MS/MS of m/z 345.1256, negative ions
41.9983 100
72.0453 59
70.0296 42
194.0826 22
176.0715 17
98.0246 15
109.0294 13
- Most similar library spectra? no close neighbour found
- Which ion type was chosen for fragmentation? [M-H]-
- Formulas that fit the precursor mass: C18H19FN2O4 (0.0 ppm), C15H23ClF4O2 (+1.8 ppm), C12H25Cl2FN4O2 (-2.8 ppm); 41 CHNOPSFCl formulas within 5 ppm
- From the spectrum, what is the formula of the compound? C18H19FN2O4
- Identify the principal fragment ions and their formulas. 194.0826 C10H12NO3-; 176.0715 C10H10NO2-; 72.0453 C3H6NO-; 70.0296 C3H4NO-; 41.9983 CNO-
- SMILES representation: c1c(C(C)(O)CNC(=O)NCc2ccc(F)cc2)ccc2c1OCO2
- Instrument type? Orbitrap ID-X
- Collision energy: 30% (normalized)
